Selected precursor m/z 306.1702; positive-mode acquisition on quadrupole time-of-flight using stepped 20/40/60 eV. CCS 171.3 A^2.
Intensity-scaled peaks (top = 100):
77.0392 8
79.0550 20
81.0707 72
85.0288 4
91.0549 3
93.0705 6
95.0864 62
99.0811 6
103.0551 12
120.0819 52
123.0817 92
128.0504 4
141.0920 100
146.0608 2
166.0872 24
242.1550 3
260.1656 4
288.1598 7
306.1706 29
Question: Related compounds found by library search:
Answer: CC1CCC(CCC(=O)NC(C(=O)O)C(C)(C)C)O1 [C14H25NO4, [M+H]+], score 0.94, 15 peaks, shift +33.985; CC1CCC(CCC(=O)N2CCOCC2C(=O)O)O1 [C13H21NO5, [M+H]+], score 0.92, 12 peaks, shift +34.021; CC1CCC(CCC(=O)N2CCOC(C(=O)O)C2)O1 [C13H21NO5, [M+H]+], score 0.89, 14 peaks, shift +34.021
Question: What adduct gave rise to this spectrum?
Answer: [M+H]+
Question: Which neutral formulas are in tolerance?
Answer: C17H23NO4 (+0.7 ppm), C15H25F2NOS (+1.4 ppm), C14H24FNO5 (-3.0 ppm), C18H19N5 (-3.7 ppm); 18 CHNOPSFCl formulas within 10 ppm
Question: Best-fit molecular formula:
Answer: C17H23NO4
Question: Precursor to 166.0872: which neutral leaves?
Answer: C8H12O2
Question: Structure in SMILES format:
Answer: CC1CCC(CCC(=O)NC(Cc2ccccc2)C(=O)O)O1
Question: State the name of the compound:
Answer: (2R)-2-[3-(5-methyloxolan-2-yl)propanamido]-3-phenylpropanoic acid
